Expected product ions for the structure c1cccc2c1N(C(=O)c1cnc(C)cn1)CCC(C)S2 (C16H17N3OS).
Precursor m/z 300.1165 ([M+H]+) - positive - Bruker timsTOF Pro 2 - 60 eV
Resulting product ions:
66.0342 : 48
93.0454 : 100 [C5H5N2+]
109.0113 : 5 [C6H5S+]
131.0726 : 3 [C9H9N+]
136.0223 : 29 [C7H6NS+]
146.0973 : 2 [C10H12N+]
228.0600 : 2 [C12H10N3S+]
CCS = 164.9
